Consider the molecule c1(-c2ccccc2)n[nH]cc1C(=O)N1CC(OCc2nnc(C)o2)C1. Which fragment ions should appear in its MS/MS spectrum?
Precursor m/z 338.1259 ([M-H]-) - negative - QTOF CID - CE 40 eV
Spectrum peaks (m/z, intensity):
High [over 30%]:
224.083 209.059 198.067
Mid [5 to 30%]:
281.105 142.053 170.050 143.061 114.047 242.093 168.056 185.072
Low [up to 5%]:
183.055
Ion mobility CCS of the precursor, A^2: 179.1
